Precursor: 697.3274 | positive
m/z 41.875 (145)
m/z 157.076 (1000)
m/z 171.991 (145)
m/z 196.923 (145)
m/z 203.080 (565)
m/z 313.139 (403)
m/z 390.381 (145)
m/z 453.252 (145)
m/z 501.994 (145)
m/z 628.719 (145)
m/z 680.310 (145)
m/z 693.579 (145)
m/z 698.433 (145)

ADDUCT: [2M+H]+
NEUTRAL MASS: 348.1586
FORMULA: C20H20N4O2
RDBE: 13
SMILES: c1cccc(-n2ccc(CN3CC(C(=O)NC)Oc4ccccc43)n2)c1
INSTRUMENT: Bruker timsTOF Pro 2
COLLISION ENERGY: 40 eV
CCS: 261.7
